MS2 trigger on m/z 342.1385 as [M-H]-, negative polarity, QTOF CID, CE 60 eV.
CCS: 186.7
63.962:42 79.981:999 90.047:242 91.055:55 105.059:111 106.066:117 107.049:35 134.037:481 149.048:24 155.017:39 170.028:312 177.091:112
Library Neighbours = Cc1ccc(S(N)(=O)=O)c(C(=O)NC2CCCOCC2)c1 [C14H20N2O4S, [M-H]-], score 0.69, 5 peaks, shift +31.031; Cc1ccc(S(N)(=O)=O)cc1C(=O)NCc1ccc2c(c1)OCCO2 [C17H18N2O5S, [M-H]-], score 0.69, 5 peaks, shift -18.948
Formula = C16H25NO5S
Smiles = Cc1ccc(S(=O)(=O)NCC(O)C(C)C)cc1C(=O)OC(C)C
